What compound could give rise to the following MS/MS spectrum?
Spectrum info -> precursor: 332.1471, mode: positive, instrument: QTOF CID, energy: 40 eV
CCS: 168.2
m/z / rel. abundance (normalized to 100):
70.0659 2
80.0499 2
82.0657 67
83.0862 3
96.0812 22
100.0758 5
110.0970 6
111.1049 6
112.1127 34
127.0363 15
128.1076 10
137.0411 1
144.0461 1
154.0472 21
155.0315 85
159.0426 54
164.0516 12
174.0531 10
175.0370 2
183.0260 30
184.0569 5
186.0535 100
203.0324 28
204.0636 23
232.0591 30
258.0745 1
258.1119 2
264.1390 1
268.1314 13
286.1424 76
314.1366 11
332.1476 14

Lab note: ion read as [M+H]+, so M = 332.1471 - 1.0073 = 331.1398 Da.
Within 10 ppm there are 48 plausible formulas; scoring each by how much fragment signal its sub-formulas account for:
C16H20F3NO3 +0.9 ppm, 99%
C14H17N7O3 +1.6 ppm, 87%
C14H25N3O2S2 +3.0 ppm, 86%
C16H23F2NO2S -5.8 ppm, 77%
Since C16H20F3NO3 explains more fragment intensity than any rival, it was chosen (+0.9 ppm, RDBE 6).
Explained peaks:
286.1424 C15H19F3NO+, loss of formic acid (or H2O + CO) (CH2O2)
186.0535 C9H7F3N+, loss of C7H14O3
159.0426 C8H6F3+, loss of C8H15NO3
112.1127 C7H14N+, loss of C9H7F3O3
82.0657 C5H8N+, loss of C11H13F3O3
For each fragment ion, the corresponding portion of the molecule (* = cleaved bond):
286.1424 *C(c1ccccc1C(F)(F)F)N1CCC(O)(CC)CC1
159.0426 *C(*)c1ccccc1C(F)(F)F
112.1127 *N1CCC(*)(CC)CC1
The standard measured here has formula C16H20F3NO3 and structure CCC1(O)CCN(C(C(=O)O)c2ccccc2C(F)(F)F)CC1.
